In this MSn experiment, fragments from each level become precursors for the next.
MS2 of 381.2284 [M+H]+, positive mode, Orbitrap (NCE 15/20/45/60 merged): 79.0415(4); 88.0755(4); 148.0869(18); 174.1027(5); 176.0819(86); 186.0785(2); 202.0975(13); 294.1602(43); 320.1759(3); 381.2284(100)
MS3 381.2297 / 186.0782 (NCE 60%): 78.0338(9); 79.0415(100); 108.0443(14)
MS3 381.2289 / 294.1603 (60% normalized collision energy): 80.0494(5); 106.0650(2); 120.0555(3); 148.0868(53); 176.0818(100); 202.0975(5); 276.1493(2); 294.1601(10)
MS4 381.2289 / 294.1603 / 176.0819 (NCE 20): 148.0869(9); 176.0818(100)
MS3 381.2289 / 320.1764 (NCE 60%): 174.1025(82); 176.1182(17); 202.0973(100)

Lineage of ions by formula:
C22H29N4O2+, minus C11H19N2O gives C11H10N2O+
C22H29N4O2+, minus C4H9NO gives C18H20N3O+, minus C9H10 gives C9H10N3O+
C22H29N4O2+, minus C2H7NO gives C20H22N3O+
FORMULA: C22H28N4O2
SMILES: Cc1cccc(C2CC(=O)c3c(C)nc(N4CCN(CCO)CC4)nc3C2)c1
NAME: 2-[4-(2-hydroxyethyl)piperazin-1-yl]-4-methyl-7-(3-methylphenyl)-7,8-dihydroquinazolin-5(6H)-one
